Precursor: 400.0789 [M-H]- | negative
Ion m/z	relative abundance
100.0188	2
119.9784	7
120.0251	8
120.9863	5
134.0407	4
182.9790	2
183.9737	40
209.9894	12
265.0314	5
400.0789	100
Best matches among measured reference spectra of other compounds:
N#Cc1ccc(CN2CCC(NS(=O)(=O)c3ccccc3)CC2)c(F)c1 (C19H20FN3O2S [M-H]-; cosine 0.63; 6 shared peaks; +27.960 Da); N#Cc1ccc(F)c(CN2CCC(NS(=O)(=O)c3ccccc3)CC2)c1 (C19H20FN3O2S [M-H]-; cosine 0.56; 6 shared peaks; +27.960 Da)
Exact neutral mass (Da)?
401.0877
Formula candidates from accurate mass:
C11H16Cl2F3N9 (+1.0 ppm), C20H20NO4PS (+2.8 ppm), C19H17ClFN5S (-3.9 ppm), C13H25Cl2N5OS2 (-3.9 ppm); 92 CHNOPSFCl formulas within 5 ppm
Q: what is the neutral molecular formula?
C19H17ClFN5S
Annotated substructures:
tertiary amine; nitrile; benzene ring; piperidine; thiophene; pyrimidine; aryl fluoride
Structural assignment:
N(c1ncnc2sc(Cl)cc12)C1CCN(Cc2ccc(F)c(C#N)c2)CC1
Which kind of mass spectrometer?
Orbitrap ID-X
Collision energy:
NCE 20/45/60 merged
